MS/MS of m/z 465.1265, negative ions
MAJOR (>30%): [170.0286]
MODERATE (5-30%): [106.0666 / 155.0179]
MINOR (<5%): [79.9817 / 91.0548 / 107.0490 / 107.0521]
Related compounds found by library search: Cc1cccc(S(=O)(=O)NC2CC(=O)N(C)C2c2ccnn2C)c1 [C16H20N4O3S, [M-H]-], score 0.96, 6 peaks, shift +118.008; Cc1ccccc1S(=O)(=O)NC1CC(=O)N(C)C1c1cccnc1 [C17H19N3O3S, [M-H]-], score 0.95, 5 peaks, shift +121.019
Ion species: [M+HCOO]-
Neutral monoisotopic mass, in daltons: 420.1274
Formula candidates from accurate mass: C21H25ClN2O3S (+2.0 ppm), C11H17F5N8O4 (-2.4 ppm), C23H26Cl2O3 (+5.7 ppm), C23H20N2O6 (-9.1 ppm); 214 CHNOPSFCl formulas within 10 ppm
From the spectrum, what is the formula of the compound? C21H25ClN2O3S
What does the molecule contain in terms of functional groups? amide; sulfonamide; benzene ring; piperidine; aryl chloride
Translate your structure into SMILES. Cc1ccc(S(=O)(=O)N2CCC(C(=O)NC(C)c3ccc(Cl)cc3)CC2)cc1
What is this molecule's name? N-[1-(4-chlorophenyl)ethyl]-1-(4-methylbenzenesulfonyl)piperidine-4-carboxamide
Instrument: Bruker timsTOF Pro 2
CE: 60 eV
CCS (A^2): 209.6
